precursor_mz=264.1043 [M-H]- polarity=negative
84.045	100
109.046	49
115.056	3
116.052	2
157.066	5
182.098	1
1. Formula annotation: C14H16FNO3
2. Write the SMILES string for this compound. CC(Cc1ccccc1F)NC(=O)C1(C(=O)O)CC1
3. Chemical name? 1-{[1-(2-fluorophenyl)propan-2-yl]carbamoyl}cyclopropane-1-carboxylic acid
4. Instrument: Bruker timsTOF Pro 2
5. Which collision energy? 40 eV
6. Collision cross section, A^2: 162.8
